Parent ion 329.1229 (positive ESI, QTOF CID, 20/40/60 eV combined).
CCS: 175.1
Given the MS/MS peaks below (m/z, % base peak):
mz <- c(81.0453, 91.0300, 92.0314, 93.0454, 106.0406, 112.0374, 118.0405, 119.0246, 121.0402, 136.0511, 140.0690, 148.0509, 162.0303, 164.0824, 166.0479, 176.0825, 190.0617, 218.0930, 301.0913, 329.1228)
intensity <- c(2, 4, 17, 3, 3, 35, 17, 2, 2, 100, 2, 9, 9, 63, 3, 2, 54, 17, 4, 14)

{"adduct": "[M+H]+", "precursor_ion": "C14H16F3N4O2+", "formula": "C14H15F3N4O2", "smiles": "CCOc1ncccc1-c1noc(C2CN(CC(F)(F)F)C2)n1", "name": "2-ethoxy-3-{5-[1-(2,2,2-trifluoroethyl)azetidin-3-yl]-1,2,4-oxadiazol-3-yl}pyridine"}
